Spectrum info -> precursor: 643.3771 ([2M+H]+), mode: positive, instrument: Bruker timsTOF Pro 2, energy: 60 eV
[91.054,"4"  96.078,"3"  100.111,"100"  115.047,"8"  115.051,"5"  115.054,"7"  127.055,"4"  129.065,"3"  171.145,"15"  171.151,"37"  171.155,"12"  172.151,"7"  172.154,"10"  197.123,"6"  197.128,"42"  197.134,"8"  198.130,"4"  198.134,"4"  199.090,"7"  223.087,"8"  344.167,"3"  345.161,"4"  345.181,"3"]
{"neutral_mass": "321.1853", "formula": "C17H24FN3O2", "precursor_ion": "C34H49F2N6O4+", "fragments": "197.128 C10H17N2O2+; 115.051 C4H7N2O2+; 100.111 C6H14N+; 91.054 C7H7+", "diagnostic_ions": "91.054 = benzyl/tropylium", "smiles": "CC(NC(=O)NCc1cccc(F)c1)C(=O)N1CCCCC1C"}
